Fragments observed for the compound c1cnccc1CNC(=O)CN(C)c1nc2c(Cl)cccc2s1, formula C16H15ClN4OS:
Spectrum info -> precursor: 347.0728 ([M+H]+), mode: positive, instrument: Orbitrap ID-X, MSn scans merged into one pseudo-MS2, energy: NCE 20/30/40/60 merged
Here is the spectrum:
strong (>30%): 134.006 169.982 211.009 239.004
medium (5-30%): 63.023 106.065 149.071 347.072
